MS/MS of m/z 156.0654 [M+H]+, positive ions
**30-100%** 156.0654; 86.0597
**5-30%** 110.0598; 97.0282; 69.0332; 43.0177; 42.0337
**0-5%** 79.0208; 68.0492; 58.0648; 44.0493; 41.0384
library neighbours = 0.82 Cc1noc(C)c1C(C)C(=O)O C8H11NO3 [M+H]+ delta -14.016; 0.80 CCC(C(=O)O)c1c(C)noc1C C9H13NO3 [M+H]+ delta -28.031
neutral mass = 155.0582
formula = C7H9NO3
neutral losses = CH2O2 (formic acid (or H2O + CO)) to 110.0598
smiles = Cc1noc(C)c1CC(=O)O
instrument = Orbitrap ID-X, MSn scans merged into one pseudo-MS2
collision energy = NCE 20/30/40/60 merged
